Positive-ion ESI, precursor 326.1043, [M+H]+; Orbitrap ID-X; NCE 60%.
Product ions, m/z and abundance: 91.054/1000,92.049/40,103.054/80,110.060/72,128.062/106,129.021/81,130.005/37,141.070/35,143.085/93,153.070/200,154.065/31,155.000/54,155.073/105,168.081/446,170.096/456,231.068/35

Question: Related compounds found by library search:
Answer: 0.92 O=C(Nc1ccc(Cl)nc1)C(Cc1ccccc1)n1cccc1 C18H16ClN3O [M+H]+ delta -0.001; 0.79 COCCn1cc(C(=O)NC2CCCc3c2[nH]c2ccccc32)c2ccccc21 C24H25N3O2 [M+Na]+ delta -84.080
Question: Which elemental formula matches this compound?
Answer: C18H16ClN3O
Question: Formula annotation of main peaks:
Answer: 170.096 C12H12N+, 168.081 C12H10N+, 91.054 C7H7+
Question: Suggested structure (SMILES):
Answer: O=C(Nc1ccc(Cl)cn1)C(Cc1ccccc1)n1cccc1
